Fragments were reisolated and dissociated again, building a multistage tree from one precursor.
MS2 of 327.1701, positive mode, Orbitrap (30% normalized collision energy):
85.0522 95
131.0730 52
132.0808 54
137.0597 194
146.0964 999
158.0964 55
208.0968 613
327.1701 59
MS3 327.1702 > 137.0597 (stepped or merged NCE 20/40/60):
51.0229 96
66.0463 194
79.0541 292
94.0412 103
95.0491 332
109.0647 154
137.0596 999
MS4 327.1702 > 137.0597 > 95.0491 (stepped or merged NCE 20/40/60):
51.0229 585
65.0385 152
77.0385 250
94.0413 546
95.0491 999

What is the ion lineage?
C19H23N2O3+ -(C11H14N2O)-> C8H9O2+ -(C2H2O)-> C6H7O+
{"adduct": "[M+H]+", "formula": "C19H22N2O3", "smiles": "COc1cccc(OCC(=O)N2CCN(C)c3ccccc3C2)c1"}
